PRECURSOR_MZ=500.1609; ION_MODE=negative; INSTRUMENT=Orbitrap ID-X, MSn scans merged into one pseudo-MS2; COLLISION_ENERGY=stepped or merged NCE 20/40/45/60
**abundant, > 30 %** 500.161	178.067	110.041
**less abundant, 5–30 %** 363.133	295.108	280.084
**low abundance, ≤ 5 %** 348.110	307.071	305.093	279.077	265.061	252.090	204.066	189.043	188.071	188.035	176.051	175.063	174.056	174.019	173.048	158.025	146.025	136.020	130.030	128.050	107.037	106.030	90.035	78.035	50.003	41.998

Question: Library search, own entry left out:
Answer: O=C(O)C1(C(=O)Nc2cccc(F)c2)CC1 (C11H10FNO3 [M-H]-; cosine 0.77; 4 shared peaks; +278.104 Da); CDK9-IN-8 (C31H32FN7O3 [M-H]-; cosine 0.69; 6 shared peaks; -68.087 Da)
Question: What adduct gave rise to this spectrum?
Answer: [M-H]-
Question: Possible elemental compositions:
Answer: C18H28ClN9O4S (+1.7 ppm), C28H24FN3O5 (-3.6 ppm), C22H29ClF5NO4 (-4.7 ppm); 181 CHNOPSFCl formulas within 5 ppm
Question: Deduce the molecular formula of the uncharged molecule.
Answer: C28H24FN3O5
Question: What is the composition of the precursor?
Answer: C28H23FN3O5-
Question: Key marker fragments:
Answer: 41.998 = cyanate
Question: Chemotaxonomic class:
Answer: Organooxygen compounds / Ethers
Question: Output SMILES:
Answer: c1cc(NC(=O)C2(C(=O)Nc3ccc(F)cc3)CC2)ccc1Oc1ccnc2cc(OC)c(OC)cc12
Question: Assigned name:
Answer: Cabozantinib
